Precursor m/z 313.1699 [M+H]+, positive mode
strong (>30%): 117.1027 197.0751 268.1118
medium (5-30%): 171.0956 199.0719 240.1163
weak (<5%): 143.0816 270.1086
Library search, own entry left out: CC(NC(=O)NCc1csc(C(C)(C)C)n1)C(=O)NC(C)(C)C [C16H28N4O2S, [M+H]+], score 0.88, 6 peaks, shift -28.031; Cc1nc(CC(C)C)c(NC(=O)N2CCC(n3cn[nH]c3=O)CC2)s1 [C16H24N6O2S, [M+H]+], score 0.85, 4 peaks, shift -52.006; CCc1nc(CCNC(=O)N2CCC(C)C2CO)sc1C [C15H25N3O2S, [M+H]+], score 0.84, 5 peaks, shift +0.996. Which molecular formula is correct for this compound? C14H24N4O2S. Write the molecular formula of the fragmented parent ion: C14H25N4O2S+. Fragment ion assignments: 268.1118 C12H18N3O2S+, 197.0751 C9H13N2OS+, 117.1027 C5H13N2O+. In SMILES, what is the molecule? C(CNC(=O)NC(C)C(=O)N(C)C)c1csc(C(C)C)n1. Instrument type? Bruker timsTOF Pro 2. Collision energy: 20 eV. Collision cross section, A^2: 173.2.
